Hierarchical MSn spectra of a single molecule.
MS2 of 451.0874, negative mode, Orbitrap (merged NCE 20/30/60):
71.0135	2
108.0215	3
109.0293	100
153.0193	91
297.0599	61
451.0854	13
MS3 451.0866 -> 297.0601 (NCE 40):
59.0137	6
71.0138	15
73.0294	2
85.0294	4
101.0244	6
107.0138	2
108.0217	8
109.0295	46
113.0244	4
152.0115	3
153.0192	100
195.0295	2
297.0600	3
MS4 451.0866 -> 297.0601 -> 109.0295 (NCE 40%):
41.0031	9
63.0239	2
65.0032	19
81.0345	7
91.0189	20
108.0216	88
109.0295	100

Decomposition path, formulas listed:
C20H19O12- -(C7H6O4)-> C13H13O8- -(C7H8O6)-> C6H5O2-
adduct: [M-H]-
formula: C20H20O12
smiles: O=C(OCC1OC(OC(=O)c2ccc(O)c(O)c2)C(O)C(O)C1O)c1ccc(O)c(O)c1
